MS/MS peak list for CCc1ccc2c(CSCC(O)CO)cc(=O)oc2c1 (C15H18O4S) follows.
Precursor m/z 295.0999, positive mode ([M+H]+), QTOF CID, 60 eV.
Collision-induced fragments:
strong (>30%): 91.055 115.054 128.062 144.057 145.065 173.060
medium (5-30%): 131.049 159.081
CCS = 168.5
